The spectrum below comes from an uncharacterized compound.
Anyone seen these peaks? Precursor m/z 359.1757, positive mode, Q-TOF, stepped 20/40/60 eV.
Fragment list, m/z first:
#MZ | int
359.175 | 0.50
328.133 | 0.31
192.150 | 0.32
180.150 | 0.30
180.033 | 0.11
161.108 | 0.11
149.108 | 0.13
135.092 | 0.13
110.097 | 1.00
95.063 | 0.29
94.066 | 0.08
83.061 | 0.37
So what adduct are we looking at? [M+H]+. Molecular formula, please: C18H23ClN6. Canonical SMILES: Cc1c(Cl)cnc(NCC2CCCN(C)C2c2cncn2C)c1C#N.
